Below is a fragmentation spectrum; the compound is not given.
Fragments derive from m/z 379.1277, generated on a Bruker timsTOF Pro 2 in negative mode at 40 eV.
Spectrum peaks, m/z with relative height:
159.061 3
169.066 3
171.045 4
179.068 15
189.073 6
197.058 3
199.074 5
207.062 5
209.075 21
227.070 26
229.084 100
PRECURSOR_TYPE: [M-H]-. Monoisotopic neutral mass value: 380.1348. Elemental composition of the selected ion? C19H18F3N2O3-. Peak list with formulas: 229.084 C12H12F3O-; 227.070 C12H10F3O-; 199.074 C11H10F3-; 189.073 C12H10FO-; 179.068 C11H9F2-. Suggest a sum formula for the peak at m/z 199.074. C11H10F3-. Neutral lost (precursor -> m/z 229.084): C7H6N2O2. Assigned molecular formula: C19H19F3N2O3. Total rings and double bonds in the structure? 10. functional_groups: amide; methoxy; benzene ring; pyridine; trifluoromethyl. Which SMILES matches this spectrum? COc1ccc(NC(=O)C2(c3cccc(C(F)(F)F)c3)CCOCC2)cn1.
